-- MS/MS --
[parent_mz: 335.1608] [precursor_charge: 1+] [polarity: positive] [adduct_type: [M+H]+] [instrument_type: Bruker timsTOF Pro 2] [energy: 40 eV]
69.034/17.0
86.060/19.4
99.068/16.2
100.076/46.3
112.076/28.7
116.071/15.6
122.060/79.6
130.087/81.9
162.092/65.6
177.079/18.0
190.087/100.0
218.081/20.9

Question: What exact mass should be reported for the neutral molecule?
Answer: 334.1529
Question: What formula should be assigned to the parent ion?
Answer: C17H23N2O5+
Question: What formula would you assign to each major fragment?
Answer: 218.081 C12H12NO3+; 190.087 C11H12NO2+; 162.092 C10H12NO+; 130.087 C6H12NO2+; 122.060 C7H8NO+; 112.076 C6H10NO+; 100.076 C5H10NO+; 86.060 C4H8NO+
Question: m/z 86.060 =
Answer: C4H8NO+
Question: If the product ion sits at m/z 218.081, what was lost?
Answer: C5H11NO2
Question: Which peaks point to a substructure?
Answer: 100.076 = methylene-morpholinium
Question: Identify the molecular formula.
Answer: C17H22N2O5
Question: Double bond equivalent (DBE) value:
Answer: 8
Question: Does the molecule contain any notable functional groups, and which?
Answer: amide, lactam, alcohol, benzene ring, morpholine
Question: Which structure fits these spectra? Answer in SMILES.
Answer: O=C(COc1cccc(N2CCCC2=O)c1)N1CCOC(CO)C1
